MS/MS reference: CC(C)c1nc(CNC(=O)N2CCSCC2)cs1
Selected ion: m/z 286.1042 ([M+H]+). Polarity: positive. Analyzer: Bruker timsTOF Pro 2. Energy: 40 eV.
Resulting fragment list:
mass RelativeIntensity Ion
70.030 0.02 C3H4NO+
70.996 0.11 C3H3S+
87.027 0.04 C4H7S+
104.054 0.06 C4H10NS+
130.033 0.13 C5H8NOS+
140.053 1.00 C7H10NS+
183.059 0.02 C8H11N2OS+
CCS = 167.2
